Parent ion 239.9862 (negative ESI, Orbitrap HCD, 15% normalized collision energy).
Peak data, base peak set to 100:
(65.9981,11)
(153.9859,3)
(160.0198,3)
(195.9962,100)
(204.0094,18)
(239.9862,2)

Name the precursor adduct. [M-H]-
Which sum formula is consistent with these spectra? C10H5ClFNO3
Structure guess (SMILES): O=C(O)c1cnoc1-c1ccc(F)cc1Cl
Compound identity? 5-(2-chloro-4-fluorophenyl)-1,2-oxazole-4-carboxylic acid
